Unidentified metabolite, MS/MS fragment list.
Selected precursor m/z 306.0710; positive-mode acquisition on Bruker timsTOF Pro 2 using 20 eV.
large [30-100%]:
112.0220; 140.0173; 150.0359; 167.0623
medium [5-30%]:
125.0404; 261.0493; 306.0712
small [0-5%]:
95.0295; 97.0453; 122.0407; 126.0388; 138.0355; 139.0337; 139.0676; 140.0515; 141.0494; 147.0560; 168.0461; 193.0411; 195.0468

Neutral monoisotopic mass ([M+H]+): 306.0710 - 1.0073 = 305.0637 Da
10 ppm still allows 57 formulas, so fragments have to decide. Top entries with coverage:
C14H12FN3O2S +1.0 ppm, 100%
C11H13F2N3O3S -2.8 ppm, 100%
C12H14F2NO4P +2.9 ppm, 100%
C11H10F3N3O4 +4.5 ppm, 100%
C14H12FN3O2S and C11H10F3N3O4 explain the fragments about equally well. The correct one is C14H12FN3O2S (+1.0 ppm, RDBE 10).
What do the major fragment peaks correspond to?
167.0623 C8H8FN2O+, loss of C6H5NOS
125.0404 C7H6FO+, loss of C7H7N3OS
112.0220 C5H6NS+, loss of C9H7FN2O2
Pieces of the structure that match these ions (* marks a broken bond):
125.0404 *COc1cccc(F)c1
112.0220 *Cc1csc(C)n1
Confirmed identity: 3-[(3-fluorophenoxy)methyl]-5-[(2-methyl-1,3-thiazol-4-yl)methyl]-1,2,4-oxadiazole, C14H12FN3O2S, c1ccc(OCc2noc(Cc3csc(C)n3)n2)cc1F
